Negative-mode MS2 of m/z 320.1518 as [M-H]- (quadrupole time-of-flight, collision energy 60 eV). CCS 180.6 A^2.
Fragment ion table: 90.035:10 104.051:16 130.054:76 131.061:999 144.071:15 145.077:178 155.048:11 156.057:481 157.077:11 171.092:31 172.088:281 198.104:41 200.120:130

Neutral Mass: 321.1590
Formula: C18H19N5O
Rdbe: 12
Smiles: Cc1ccc2[nH]c(C3CCCN3C(=O)Nc3ccncc3)nc2c1
